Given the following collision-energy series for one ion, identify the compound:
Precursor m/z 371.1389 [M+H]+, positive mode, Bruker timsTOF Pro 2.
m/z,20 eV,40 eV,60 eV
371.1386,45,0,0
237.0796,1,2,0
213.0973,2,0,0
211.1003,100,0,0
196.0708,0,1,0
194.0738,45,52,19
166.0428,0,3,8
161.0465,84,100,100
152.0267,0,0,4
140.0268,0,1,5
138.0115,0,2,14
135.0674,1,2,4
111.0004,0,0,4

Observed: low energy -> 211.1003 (C11H16ClN2+) base peak; high energy -> 161.0465 (C7H5N4O+) base peak.
List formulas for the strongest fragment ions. 211.1003 C11H16ClN2+, 194.0738 C11H13ClN+, 161.0465 C7H5N4O+, 138.0115 C7H5ClN+
What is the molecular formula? C18H19ClN6O
What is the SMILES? O=C(Nc1nc2ccccn2n1)NC1CCCN(c2ccccc2Cl)C1
